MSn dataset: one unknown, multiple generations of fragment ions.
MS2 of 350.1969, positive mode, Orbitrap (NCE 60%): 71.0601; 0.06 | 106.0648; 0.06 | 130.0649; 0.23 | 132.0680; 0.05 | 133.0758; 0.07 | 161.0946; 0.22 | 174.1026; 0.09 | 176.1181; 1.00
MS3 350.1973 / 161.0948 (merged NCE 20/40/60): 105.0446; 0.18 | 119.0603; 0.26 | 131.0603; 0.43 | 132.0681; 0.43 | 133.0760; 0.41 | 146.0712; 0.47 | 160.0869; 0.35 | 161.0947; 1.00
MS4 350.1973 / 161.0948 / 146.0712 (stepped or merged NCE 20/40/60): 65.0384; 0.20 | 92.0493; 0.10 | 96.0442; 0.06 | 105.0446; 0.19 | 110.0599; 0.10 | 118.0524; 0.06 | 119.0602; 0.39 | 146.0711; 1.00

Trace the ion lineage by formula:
C20H24N5O+, minus C11H13N2O gives C9H11N3+, minus CH3 gives C8H8N3+
Question: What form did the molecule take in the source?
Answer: [M+H]+
Question: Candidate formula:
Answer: C20H23N5O
Question: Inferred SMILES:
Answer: CN(C)c1ncc2c(n1)CCC(NC(=O)Cn1ccc3ccccc31)C2
